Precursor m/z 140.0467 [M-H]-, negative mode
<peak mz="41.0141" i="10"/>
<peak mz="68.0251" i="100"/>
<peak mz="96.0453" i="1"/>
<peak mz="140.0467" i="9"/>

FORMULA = C5H7N3O2
RDBE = 4
SMILES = O=C(O)CCn1ccnn1
INSTRUMENT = Orbitrap ID-X
COLLISION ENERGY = stepped or merged NCE 15/20/60
